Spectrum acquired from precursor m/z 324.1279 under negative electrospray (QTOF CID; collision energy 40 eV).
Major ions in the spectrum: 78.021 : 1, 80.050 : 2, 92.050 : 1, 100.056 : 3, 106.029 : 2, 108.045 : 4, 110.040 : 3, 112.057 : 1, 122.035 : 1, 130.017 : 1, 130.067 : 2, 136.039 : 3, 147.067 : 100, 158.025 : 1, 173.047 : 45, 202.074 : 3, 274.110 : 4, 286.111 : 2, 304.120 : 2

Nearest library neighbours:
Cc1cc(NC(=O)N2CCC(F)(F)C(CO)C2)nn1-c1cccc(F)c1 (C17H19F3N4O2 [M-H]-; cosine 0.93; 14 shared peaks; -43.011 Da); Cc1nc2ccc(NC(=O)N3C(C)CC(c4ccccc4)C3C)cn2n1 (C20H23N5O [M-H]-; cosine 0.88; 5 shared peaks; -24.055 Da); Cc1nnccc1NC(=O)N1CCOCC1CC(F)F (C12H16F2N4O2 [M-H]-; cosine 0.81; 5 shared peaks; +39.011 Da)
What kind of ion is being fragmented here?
[M-H]-
Mass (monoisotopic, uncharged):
325.1350
What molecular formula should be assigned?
C14H17F2N5O2
Which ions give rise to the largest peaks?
274.110 C13H13FN5O-, 173.047 C8H5N4O-, 147.067 C7H7N4-, 110.040 C6H5FN-, 108.045 C6H6NO-
Fragment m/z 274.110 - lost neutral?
CH3FO
Connectivity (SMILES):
Cc1nc2ccc(NC(=O)N3CCC(F)(F)C(CO)C3)cn2n1
